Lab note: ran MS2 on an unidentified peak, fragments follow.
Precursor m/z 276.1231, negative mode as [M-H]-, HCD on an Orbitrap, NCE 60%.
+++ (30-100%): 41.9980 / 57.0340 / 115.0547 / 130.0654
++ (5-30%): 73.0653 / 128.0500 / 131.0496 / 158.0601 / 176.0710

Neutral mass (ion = [M-H]-): 276.1231 + 1.0073 = 277.1304 Da.
Mass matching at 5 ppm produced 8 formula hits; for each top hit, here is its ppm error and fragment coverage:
C16H20FNS +1.2 ppm, 54%
C8H16FN7O3 +1.8 ppm, 100%
C6H18F3N7S +2.6 ppm, 55%
C15H19NO4 -3.7 ppm, 100%
Result: C15H19NO4 (-3.7 ppm, RDBE 7). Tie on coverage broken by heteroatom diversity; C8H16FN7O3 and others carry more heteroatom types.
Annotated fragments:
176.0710 C10H10NO2-, loss of a Boc group, as isobutene + CO2 (C5H8O2)
158.0601 C10H8NO-, loss of C5H10O3
131.0496 C9H7O-, loss of C6H11NO3
130.0654 C9H8N-, loss of C6H10O4
128.0500 C9H6N-, loss of C6H12O4
115.0547 C9H7-, loss of C6H11NO4
73.0653 C4H9O-, loss of C11H9NO3
57.0340 C3H5O-, loss of C12H13NO3
41.9980 CNO-, loss of C14H18O3; cyanate
Substructures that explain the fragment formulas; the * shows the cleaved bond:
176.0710 *N1Cc2ccccc2CC1C(=O)O
130.0654 *C1Cc2ccccc2CN1*
128.0500 *C1Cc2ccccc2CN1*
73.0653 *OC(C)(C)C
It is Boc-D-Tic-OH, C15H19NO4; SMILES string CC(C)(C)OC(=O)N1Cc2ccccc2CC1C(=O)O.
What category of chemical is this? Organoheterocyclic compounds / Tetrahydroisoquinolines
